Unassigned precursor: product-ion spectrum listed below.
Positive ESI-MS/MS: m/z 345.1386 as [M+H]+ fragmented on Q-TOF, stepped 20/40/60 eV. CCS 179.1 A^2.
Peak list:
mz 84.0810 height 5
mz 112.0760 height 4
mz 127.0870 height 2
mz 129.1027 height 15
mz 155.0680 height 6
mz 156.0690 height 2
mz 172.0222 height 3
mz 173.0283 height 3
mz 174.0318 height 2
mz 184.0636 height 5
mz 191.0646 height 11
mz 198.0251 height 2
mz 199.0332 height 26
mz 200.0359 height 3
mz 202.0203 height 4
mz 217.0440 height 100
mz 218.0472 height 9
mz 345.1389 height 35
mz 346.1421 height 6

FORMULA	C17H20N4O2S
SMILES	Cc1cc(-c2ncccc2NC(=O)N2CCCC(C(N)=O)C2)cs1
